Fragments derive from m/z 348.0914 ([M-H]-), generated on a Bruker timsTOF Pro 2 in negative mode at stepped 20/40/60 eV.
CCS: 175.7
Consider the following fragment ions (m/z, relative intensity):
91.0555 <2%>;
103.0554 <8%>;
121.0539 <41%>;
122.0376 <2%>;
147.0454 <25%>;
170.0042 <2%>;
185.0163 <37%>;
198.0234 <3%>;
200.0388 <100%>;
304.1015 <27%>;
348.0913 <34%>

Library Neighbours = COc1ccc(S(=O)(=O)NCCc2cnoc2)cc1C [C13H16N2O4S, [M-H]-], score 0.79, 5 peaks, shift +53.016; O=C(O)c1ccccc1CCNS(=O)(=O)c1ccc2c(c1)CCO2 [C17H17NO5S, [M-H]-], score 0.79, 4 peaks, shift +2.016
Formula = C17H19NO5S
Neutral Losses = CO2 (carbon dioxide) to 304.1015
Name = 2-[2-(4-methoxy-3-methylbenzenesulfonamido)ethyl]benzoic acid
Smiles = COc1ccc(S(=O)(=O)NCCc2ccccc2C(=O)O)cc1C
